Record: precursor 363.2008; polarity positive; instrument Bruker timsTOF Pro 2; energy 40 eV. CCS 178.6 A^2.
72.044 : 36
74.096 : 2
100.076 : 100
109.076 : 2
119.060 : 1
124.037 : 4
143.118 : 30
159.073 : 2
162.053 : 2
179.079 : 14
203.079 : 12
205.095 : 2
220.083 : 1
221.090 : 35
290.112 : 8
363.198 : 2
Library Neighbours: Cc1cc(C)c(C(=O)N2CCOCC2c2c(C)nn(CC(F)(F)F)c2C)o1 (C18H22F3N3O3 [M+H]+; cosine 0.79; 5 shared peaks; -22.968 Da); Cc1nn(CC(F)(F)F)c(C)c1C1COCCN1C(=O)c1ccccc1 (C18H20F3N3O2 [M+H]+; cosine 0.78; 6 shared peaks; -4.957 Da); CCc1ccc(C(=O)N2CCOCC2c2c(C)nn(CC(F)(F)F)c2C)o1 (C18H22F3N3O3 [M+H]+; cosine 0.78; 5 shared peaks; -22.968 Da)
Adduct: [M+H]+
Candidate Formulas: C9H25F3N10S (-0.3 ppm), C16H25F3N4O2 (+1.6 ppm), C15H29F3O6 (+5.2 ppm), C11H26N10O2S (-7.1 ppm), C22H23FN4 (+7.9 ppm); 46 CHNOPSFCl formulas within 10 ppm
Formula: C16H25F3N4O2
Smiles: CCN(CC)C(=O)N1CCOCC1c1c(C)nn(CC(F)(F)F)c1C
